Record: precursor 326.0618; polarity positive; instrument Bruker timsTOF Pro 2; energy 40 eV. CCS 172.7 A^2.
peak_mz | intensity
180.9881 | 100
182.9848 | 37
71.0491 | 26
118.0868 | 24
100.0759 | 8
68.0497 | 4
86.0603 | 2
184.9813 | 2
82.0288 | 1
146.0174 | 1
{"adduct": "[M+H]+", "formula": "C15H16ClNO3S", "smiles": "COCC1(O)CN(C(=O)Cc2csc3ccc(Cl)cc23)C1"}
